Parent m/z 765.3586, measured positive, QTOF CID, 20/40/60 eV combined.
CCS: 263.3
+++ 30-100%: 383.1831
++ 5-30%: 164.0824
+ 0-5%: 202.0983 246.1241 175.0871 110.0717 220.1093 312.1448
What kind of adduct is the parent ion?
[2M+H]+
What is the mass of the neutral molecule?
382.1753
Elemental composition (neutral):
C19H22N6O3
Structure, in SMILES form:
Cn1cc(N2CCC(NC(=O)c3cccc(C(=O)N4CCCC4)n3)C2=O)cn1
